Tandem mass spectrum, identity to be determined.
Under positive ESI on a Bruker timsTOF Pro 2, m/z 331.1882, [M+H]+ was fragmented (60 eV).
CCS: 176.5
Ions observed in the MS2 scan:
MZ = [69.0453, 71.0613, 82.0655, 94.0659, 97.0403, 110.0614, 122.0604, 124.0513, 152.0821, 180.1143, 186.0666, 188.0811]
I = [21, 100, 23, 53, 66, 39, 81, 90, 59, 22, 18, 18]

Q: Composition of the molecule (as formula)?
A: C16H22N6O2
Q: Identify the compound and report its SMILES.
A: CCn1ccnc(N2CCC(c3cc(O)nc(N(C)C)n3)C2)c1=O
